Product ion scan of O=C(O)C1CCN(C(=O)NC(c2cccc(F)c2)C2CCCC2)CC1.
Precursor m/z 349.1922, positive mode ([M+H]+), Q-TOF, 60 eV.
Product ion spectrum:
over 30%:
109.0455 [C7H6F+]
5 to 30%:
83.0299, 84.0813 [C5H10N+], 112.0764 [C6H10NO+], 115.0550, 135.0613 [C9H8F+]
up to 5%:
79.0551, 81.0707 [C6H9+], 94.0662, 133.0462 [C9H6F+]
